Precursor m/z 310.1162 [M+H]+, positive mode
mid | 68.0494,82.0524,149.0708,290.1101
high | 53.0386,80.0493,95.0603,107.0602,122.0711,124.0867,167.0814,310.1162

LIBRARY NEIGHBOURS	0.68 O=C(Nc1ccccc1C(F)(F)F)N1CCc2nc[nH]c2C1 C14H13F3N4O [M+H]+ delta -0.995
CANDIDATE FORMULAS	C15H14F3N3O (+0.1 ppm), C7H18F3N5O3S (+2.2 ppm), C13H19N5S2 (+2.4 ppm), C12H24ClN3S2 (-3.5 ppm), C11H16N7O2P (-4.5 ppm); 18 CHNOPSFCl formulas within 5 ppm
FORMULA	C15H14F3N3O
SMILES	O=C(Cc1cccc(C(F)(F)F)c1)N1CCc2nc[nH]c2C1
NAME	1-{1H,4H,5H,6H,7H-IMIDAZO[4,5-C]PYRIDIN-5-YL}-2-[3-(TRIFLUOROMETHYL)PHENYL]ETHAN-1-ONE
INSTRUMENT	Orbitrap ID-X, MSn scans merged into one pseudo-MS2
COLLISION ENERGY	stepped or merged NCE 20/30/40/60
